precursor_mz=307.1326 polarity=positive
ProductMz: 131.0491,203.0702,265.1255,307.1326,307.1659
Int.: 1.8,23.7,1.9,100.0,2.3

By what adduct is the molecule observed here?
[M+H]+
Identify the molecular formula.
C20H18O3
Biosynthetic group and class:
Shikimates and Phenylpropanoids / Flavonoids
Which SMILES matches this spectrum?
CC1(C)C=Cc2c(ccc(C(=O)C=Cc3ccccc3)c2O)O1
Common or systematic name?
lonchocarpin
Organisms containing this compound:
Pongamia pinnata, Lonchocarpus sericeus and 2 more
Instrument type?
Orbitrap ID-X
Which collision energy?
20% (normalized)
